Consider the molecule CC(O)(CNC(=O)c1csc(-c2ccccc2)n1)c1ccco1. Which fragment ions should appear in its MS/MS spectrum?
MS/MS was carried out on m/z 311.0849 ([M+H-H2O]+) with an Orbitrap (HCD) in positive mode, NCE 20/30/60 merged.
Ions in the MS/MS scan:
{56.9793, 93}, {79.0541, 39}, {84.9740, 23}, {95.0489, 22}, {116.0493, 81}, {133.0105, 31}, {146.0597, 27}, {160.0215, 388}, {178.0321, 23}, {188.0276, 22}, {190.0322, 50}, {205.0431, 22}, {206.0270, 999}, {283.0903, 201}, {293.0748, 251}, {311.0853, 370}
